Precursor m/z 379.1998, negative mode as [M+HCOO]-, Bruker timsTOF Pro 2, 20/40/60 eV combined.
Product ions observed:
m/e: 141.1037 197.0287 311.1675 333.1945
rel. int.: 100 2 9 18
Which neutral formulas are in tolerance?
C17H26N4O3 (+3.3 ppm), C15H28F2N4S (+4.0 ppm), C17H29ClF2N2 (+8.6 ppm), C14H28ClFN6 (-9.6 ppm); 20 CHNOPSFCl formulas within 10 ppm
Which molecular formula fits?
C17H26N4O3
Write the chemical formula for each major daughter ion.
333.1945 C17H25N4O3-; 141.1037 C7H13N2O-
Substructures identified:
amide, urea, pyridine, piperidine
Molecular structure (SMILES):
C(=O)(NC)C1CCN(C(=O)NCc2ccc(OC(C)C)nc2)CC1
